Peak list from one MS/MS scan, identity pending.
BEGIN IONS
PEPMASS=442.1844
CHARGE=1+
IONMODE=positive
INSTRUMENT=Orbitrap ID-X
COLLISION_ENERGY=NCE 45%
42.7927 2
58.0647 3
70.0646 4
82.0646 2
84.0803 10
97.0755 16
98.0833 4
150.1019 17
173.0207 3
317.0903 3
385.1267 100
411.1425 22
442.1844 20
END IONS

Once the [M+H]+ adduct is accounted for, M = 442.1844 - 1.0073 = 441.1771 Da.
Of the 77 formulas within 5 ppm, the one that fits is C23H22F3N5O (-1.2 ppm, RDBE 14).
Interpretation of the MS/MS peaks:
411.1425 C22H18F3N4O+, loss of methylamine (CH5N)
385.1267 C20H16F3N4O+, loss of C3H7N
150.1019 C8H12N3+, loss of C15H11F3N2O
98.0833 C5H10N2+, loss of C18H13F3N3O
97.0755 C5H9N2+, loss of C18H14F3N3O
84.0803 C5H10N+, loss of C18H13F3N4O
70.0646 C4H8N+, loss of C19H15F3N4O
Fragment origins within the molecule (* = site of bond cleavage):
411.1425 *CCN(CC*)c1ccc(-c2cccc(NC(=O)c3ccc(C(F)(F)F)cc3)c2)nn1
98.0833 *N1CCN(C)CC1
97.0755 *N1CCN(C)CC1
84.0803 *CCN(C)CC*
Compound: CN1CCN(c2ccc(-c3cccc(NC(=O)c4ccc(C(F)(F)F)cc4)c3)nn2)CC1; Formula: C23H22F3N5O
